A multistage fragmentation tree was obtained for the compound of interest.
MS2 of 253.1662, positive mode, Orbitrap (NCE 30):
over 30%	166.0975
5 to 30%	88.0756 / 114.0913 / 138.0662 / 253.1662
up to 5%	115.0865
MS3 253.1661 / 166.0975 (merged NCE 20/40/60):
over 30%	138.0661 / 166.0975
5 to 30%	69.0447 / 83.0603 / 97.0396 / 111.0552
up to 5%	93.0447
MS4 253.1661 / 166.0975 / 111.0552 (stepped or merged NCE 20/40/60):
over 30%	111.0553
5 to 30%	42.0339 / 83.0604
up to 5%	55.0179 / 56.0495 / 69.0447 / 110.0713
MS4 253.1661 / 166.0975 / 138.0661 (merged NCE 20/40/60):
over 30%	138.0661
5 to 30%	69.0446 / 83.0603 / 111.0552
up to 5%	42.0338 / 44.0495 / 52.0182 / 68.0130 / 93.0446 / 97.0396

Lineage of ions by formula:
C12H21N4O2+, minus C4H9NO gives C8H12N3O+, minus C3H5N gives C5H7N2O+
C12H21N4O2+, minus C4H9NO gives C8H12N3O+, minus C2H4 gives C6H8N3O+
adduct: [M+H]+
formula: C12H20N4O2
smiles: CCn1ccnc(N2CCN(CCO)CC2)c1=O
